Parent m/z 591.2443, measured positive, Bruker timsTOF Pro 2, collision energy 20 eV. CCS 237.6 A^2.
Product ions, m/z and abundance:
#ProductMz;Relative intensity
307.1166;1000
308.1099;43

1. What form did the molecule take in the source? [2M+Na]+
2. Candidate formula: C15H16N4O2
3. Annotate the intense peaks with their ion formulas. 307.1166 C15H16N4NaO2+
